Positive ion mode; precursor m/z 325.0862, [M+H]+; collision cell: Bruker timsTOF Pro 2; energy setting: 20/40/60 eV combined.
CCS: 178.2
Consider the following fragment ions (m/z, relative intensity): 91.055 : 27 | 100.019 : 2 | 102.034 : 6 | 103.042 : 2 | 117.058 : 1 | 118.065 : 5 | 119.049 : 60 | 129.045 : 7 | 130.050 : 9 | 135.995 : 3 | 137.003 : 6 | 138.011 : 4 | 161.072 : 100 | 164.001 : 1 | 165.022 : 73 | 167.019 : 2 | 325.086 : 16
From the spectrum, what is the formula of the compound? C17H13ClN4O. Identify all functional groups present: aniline nitrogen; nitrile; benzene ring; aryl chloride. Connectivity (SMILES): Cc1ccccc1-c1nnc(CNc2ccc(Cl)c(C#N)c2)o1.
